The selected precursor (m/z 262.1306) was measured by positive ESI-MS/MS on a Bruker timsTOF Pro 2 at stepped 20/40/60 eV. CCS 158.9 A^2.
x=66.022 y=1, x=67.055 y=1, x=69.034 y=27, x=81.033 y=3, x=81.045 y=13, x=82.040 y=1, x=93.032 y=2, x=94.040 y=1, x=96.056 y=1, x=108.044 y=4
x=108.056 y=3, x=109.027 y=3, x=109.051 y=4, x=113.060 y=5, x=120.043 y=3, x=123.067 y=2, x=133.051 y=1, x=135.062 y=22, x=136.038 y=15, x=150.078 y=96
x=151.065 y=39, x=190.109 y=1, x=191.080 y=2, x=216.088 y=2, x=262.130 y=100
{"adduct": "[M+H]+", "candidate_formulas": "C12H15N5O2 (+2.9 ppm), C10H20N3O3P (-3.5 ppm), C9H19ClF3N3 (+5.2 ppm); 11 CHNOPSFCl formulas within 10 ppm", "formula": "C12H15N5O2", "fragments": "150.078 C6H8N5+; 136.038 C7H6NO2+; 108.056 C5H6N3+; 108.044 C6H6NO+; 81.045 C4H5N2+; 69.034 C4H5O+", "smiles": "CNc1cnc(-c2noc(CC3CCOC3)n2)cn1"}
